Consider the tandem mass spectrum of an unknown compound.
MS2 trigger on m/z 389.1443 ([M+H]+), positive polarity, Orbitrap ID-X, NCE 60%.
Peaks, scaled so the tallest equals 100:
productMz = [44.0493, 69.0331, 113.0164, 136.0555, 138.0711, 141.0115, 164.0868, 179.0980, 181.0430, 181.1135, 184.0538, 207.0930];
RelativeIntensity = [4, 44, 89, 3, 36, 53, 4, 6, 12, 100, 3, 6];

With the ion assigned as [M+H]+, the free molecule has mass 389.1443 - 1.0073 = 388.1370.
Formula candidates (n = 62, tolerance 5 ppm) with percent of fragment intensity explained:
C19H21FN4O2S +0.3 ppm, 100%
C18H23ClF2N2O3 +1.3 ppm, 100%
C17H23F2N2O4P +1.7 ppm, 100%
Although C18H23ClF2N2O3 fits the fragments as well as C19H21FN4O2S does, the formula is C19H21FN4O2S (+0.3 ppm, RDBE 11).
Annotated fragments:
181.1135 C10H14FN2+, loss of C9H8N2O2S
141.0115 C5H5N2OS+, loss of C14H17FN2O
138.0711 C8H9FN+, loss of C11H13N3O2S
113.0164 C4H5N2S+, loss of C15H17FN2O2
69.0331 C4H5O+, loss of C15H17FN4OS
Substructure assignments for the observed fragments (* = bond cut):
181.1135 *N1CCN(c2ccc(F)cc2)CC1
113.0164 *Cc1csc(N*)n1
69.0331 *C(=O)C1CC1
Correct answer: O=C(Nc1nc(CC(=O)N2CCN(c3ccc(F)cc3)CC2)cs1)C1CC1 with formula C19H21FN4O2S
